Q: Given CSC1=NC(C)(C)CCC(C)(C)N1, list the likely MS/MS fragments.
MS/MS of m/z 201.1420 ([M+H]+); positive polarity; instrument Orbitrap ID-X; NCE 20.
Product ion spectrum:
over 30%: [91.0321 201.1421]
up to 5%: [111.1165]
